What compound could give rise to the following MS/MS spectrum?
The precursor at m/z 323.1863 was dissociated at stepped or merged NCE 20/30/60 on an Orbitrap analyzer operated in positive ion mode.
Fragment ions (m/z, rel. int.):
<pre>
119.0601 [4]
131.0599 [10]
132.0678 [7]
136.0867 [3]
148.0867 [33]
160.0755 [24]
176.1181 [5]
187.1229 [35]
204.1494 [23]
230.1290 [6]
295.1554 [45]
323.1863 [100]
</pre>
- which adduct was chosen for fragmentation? [M+H]+
- Precursor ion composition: C19H23N4O+
- Peak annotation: 295.1554 C17H19N4O+; 204.1494 C12H18N3+; 187.1229 C12H15N2+; 176.1181 C10H14N3+; 160.0755 C10H10NO+; 148.0867 C8H10N3+; 132.0678 C8H8N2+; 131.0599 C8H7N2+
- Can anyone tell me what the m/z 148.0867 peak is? C8H10N3+
- NEUTRAL_LOSSES: C2H4 (ethylene) to 295.1554
- Molecular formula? C19H22N4O
- Structure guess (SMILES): c1ccc(=O)n2c1C1CC(CN(c3cc(C4CCC4)ncn3)C1)C2
